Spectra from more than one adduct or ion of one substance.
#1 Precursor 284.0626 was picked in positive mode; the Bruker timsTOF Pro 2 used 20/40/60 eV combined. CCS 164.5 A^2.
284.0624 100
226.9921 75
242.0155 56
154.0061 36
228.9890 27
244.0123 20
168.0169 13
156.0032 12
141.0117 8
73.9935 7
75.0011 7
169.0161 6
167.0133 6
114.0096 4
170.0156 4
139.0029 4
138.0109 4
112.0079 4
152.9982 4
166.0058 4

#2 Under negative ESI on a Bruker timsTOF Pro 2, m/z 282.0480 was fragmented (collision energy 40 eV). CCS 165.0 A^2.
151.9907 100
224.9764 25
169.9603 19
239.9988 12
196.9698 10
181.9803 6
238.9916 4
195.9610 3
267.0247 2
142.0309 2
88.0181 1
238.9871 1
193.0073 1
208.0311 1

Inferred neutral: 283.0553 from 284.0626 as [M+H]+, 283.0553 from 282.0480 as [M-H]-
FORMULA	C12H14ClN3OS
FRAGMENTS	from the [M+H]+ precursor, 242.0155 C9H9ClN3OS+, 226.9921 C8H6ClN3OS+, 112.0079 C6H5Cl+
SMILES	CCCSc1nc(-c2cc(Cl)ccc2OC)n[nH]1
